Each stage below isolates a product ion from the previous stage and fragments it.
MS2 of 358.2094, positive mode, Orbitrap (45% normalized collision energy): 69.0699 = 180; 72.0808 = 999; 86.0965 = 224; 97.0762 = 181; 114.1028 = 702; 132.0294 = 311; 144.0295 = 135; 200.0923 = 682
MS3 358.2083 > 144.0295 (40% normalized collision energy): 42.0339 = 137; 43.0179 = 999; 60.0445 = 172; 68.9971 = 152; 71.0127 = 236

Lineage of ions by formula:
C15H28N5O5+ -(C10H22N4O)-> C5H6NO4+
- What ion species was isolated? [M+H]+
- Proposed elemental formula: C15H27N5O5
- Enter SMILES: C(C(C)C)C(NC(=O)C1OC1C(=O)O)C(=O)NCCCCN=C(N)N
